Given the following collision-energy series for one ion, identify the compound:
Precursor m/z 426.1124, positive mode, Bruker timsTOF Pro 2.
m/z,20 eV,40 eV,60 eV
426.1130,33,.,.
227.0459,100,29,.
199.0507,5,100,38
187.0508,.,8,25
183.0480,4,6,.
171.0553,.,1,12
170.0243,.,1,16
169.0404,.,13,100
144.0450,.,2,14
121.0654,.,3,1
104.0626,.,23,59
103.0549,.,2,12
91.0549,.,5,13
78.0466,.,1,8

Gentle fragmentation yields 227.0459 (C12H7N2O3+) as the main ion, while stronger fragmentation makes 169.0404 (C10H5N2O+) the main ion.
1. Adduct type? [M+H]+
2. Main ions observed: 227.0459 C12H7N2O3+, 199.0507 C11H7N2O2+, 187.0508 C10H7N2O2+, 171.0553 C10H7N2O+, 170.0243 C10H4NO2+, 169.0404 C10H5N2O+, 144.0450 C9H6NO+, 104.0626 C8H8+
3. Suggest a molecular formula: C21H19N3O5S
4. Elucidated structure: n1cn(CC(=O)NC(CS(C)(=O)=O)c2ccccc2)c(=O)c2oc3ccccc3c12
